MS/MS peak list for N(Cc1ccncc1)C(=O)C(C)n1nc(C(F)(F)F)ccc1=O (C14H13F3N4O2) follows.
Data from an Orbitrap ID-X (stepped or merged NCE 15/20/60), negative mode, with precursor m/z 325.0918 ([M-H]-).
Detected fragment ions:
major: 149.0085,191.0428
moderate: 121.0400
minor: 41.9980 [CNO-],68.9951 [CF3-]
